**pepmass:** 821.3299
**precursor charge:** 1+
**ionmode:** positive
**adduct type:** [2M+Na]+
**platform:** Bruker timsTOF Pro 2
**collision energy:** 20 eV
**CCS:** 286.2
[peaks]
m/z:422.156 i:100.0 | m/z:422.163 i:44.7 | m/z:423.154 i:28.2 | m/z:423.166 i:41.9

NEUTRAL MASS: 399.1695
FORMULA: C23H21N5O2
